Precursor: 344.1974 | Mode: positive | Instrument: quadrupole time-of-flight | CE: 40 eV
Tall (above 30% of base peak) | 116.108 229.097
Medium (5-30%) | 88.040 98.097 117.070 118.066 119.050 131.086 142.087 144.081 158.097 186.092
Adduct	[M+H]+
Neutral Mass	343.1896
Precursor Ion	C19H26N3O3+
Fragments	229.097 C13H13N2O2+, 186.092 C12H12NO+, 116.108 C6H14NO+
Formula	C19H25N3O3
Rdbe	9
Groups	alcohol; urea; benzene ring; piperidine
Smiles	Cc1ccc(-c2nc(CCNC(=O)N3CCCC(CO)C3)co2)cc1
